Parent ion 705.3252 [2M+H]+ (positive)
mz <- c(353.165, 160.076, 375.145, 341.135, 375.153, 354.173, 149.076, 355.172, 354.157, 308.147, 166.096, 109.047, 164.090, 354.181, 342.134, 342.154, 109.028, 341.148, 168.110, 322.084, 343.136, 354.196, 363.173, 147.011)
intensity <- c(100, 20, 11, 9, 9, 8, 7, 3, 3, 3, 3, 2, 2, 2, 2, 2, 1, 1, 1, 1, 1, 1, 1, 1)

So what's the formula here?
C21H21FN2O2
Label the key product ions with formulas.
353.165 C21H22FN2O2+, 149.076 C10H10F+
Best-matching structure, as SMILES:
O=C(Cc1c[nH]c2ccc(OC)cc12)NCC1(c2ccccc2F)CC1
Instrument:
Bruker timsTOF Pro 2
Energy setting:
stepped 20/40/60 eV
CCS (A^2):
248.9
